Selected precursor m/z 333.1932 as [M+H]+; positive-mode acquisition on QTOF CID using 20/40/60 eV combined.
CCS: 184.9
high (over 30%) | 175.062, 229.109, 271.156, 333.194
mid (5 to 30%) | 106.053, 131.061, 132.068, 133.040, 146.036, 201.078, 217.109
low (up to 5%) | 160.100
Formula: C17H24N4O3
Smiles: CC(C)c1noc(-c2ccnc(N3CCC(OCCO)CC3)c2)n1
